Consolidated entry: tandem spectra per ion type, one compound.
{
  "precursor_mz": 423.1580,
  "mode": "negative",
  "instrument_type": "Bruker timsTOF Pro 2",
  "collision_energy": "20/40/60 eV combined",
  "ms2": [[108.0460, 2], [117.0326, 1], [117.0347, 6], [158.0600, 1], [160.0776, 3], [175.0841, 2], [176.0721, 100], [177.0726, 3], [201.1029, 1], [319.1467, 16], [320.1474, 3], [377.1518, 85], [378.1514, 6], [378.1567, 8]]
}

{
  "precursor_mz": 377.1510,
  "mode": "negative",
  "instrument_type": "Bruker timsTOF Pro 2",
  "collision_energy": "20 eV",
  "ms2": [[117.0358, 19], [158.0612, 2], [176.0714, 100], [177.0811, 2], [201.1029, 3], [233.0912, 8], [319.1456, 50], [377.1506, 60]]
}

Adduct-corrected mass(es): 378.1598 from 423.1580 as [M+HCOO]-, 378.1583 from 377.1510 as [M-H]-.
formula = C22H22N2O4
fragments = from the [M+HCOO]- precursor, 377.1518 C22H21N2O4-, 319.1467 C20H19N2O2-, 176.0721 C10H10NO2-, 160.0776 C10H10NO-, 117.0347 C8H5O-
smiles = CC(NC(=O)COc1cccc(N2CCCC2=O)c1)c1cc2ccccc2o1
